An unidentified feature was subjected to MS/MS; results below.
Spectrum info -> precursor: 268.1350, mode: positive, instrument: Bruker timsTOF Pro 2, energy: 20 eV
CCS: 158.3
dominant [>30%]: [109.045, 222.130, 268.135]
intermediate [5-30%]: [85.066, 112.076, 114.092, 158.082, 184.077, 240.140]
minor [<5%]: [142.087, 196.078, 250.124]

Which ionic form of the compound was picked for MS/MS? [M+H]+. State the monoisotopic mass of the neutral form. 267.1271. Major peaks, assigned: 240.140 C13H19FNO2+; 222.130 C13H17FNO+; 184.077 C9H11FNO2+; 158.082 C7H12NO3+; 114.092 C6H12NO+; 112.076 C6H10NO+; 109.045 C7H6F+; 85.066 C5H9O+. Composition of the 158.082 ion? C7H12NO3+. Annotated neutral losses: CO (carbon monoxide) to 240.140; CH2O2 (formic acid (or H2O + CO)) to 222.130. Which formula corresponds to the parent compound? C14H18FNO3. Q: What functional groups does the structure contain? carboxylic acid; tertiary amine; benzene ring; aryl fluoride. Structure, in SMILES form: O=C(O)CN(Cc1cccc(F)c1)CC1CCCO1.
